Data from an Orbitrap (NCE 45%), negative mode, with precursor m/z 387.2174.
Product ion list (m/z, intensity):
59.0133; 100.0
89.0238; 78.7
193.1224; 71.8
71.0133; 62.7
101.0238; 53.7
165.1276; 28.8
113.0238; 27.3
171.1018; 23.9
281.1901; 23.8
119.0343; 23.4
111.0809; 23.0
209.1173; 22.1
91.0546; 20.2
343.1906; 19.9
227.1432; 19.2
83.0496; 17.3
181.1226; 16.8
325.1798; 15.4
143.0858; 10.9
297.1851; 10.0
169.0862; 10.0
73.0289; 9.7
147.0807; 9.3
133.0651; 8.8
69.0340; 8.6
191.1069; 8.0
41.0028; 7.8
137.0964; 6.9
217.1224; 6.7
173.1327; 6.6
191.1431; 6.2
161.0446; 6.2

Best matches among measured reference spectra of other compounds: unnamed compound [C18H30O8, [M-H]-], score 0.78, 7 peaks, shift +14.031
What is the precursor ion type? [M-H]-
Candidate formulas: C17H25FN10 (-0.2 ppm), C11H33ClN10OS (-0.3 ppm), C23H32O5 (-0.8 ppm), C24H36S2 (-3.0 ppm), C16H30ClFN8 (-5.0 ppm); 27 CHNOPSFCl formulas within 5 ppm
What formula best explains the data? C23H32O5
DBE: 8
